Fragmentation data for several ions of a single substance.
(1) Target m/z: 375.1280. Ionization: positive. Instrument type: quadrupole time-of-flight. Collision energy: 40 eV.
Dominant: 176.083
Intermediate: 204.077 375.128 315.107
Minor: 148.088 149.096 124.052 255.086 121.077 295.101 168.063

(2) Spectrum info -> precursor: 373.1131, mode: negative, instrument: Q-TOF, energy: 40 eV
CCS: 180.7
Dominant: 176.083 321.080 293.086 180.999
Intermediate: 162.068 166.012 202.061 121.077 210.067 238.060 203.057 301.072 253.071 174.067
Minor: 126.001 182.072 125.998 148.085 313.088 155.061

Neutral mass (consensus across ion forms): 374.1207 from 375.1280 as [M+H]+, 374.1204 from 373.1131 as [M-H]-
FORMULA: C15H17F3N4O4
FRAGMENTS: from the [M-H]- precursor, 321.080 C14H11F2N4O3-, 293.086 C13H11F2N4O2-, 176.083 C9H10N3O-, 166.012 C5H3F3NO2-, 162.068 C8H8N3O-
SMILES: FC(F)(F)CC(NC(=O)Cc1c(C)nc2cc(=O)[nH]n2c1C)C(=O)OC
NAME: methyl 2-(2-{5,7-dimethyl-2-oxo-1H,2H-pyrazolo[1,5-a]pyrimidin-6-yl}acetamido)-4,4,4-trifluorobutanoate
